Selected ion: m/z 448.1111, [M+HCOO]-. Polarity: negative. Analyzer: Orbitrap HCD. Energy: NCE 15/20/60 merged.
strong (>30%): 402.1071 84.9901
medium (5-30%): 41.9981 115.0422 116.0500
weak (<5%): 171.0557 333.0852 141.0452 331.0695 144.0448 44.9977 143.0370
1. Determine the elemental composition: C20H16F3N3O3
2. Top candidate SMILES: O=C1NCCN(C(=O)c2ccc3cc[nH]c3c2)C1c1ccc(OC(F)(F)F)cc1
